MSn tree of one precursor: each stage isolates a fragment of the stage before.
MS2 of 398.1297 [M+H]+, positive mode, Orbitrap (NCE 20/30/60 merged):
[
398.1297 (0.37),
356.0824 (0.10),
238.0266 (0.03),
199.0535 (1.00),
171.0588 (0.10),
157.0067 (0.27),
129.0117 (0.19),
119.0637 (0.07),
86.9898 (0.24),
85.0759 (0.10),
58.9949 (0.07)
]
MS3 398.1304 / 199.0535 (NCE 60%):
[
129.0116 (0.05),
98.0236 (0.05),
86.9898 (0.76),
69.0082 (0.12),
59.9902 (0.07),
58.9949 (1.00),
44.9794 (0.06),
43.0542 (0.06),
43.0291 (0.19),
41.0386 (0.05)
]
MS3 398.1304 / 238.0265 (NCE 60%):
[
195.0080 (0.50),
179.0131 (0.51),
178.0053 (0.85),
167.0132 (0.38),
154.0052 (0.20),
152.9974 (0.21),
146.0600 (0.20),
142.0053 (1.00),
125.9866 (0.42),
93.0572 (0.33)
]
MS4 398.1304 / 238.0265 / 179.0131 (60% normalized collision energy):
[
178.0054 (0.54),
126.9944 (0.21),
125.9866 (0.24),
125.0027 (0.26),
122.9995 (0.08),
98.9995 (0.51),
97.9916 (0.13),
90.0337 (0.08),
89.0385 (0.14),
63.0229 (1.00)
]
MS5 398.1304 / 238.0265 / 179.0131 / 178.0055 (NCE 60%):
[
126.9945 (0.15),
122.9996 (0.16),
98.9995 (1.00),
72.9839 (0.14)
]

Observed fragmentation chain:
C18H25ClN3O3S+, minus C10H14ClNO gives C8H11N2O2S+
C18H25ClN3O3S+, minus C7H16N2S gives C11H9ClNO3+, minus C2H3O2 gives C9H6ClNO+, minus H gives C9H5ClNO+
Composition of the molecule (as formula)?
C18H24ClN3O3S
In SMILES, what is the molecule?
CC(C)N1C(=O)C(CC(=O)Nc2cc(Cl)ccc2OC)SC1=NC(C)C
Compound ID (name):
N-(5-chloro-2-methoxyphenyl)-2-[3-isopropyl-2-(isopropylimino)-4-oxo-1,3-thiazolidin-5-yl]acetamide
